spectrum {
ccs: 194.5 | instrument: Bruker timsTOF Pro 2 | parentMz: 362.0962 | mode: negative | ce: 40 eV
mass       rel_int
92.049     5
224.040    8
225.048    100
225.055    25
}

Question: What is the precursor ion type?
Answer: [M-H]-
Question: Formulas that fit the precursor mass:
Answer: C15H18ClN7S (+0.5 ppm), C20H17N3O2S (-1.8 ppm), C12H21F4N3OS2 (-7.5 ppm); 110 CHNOPSFCl formulas within 10 ppm
Question: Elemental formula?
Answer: C20H17N3O2S
Question: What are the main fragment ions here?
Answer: 225.048 C13H9N2S-; 224.040 C13H8N2S-; 92.049 C6H6N-
Question: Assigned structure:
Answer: O=C(NCCc1ccco1)c1cn(-c2ccccc2)nc1-c1cccs1
